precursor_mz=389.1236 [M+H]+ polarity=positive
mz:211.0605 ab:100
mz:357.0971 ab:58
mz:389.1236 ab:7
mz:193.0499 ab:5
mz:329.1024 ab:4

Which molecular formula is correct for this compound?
C20H20O8
Precursor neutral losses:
CH4O (methanol) to 357.0971
Chemical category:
Organooxygen compounds / Carbonyl compounds
NP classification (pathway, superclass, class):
Polyketides; Cyclic polyketides
Which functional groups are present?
ester; ketone; methoxy; benzene ring
Exam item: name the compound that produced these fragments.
3-O-methylfunicone
Proposed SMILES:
CC=Cc1occ(C(=O)c2c(OC)cc(OC)cc2C(=O)OC)c(=O)c1OC
Natural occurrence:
Talaromyces pinophilus
Instrument:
Orbitrap ID-X
CE:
NCE 20%
